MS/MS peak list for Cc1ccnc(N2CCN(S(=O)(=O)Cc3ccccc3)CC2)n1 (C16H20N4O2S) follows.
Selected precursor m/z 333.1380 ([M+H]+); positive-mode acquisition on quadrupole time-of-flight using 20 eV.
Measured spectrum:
91.055 100 C7H7+
110.072 2 C5H8N3+
136.087 27 C7H10N3+
164.119 3 C9H14N3+
177.114 46 C9H13N4+
226.135 2
269.177 55
333.139 62 C16H21N4O2S+
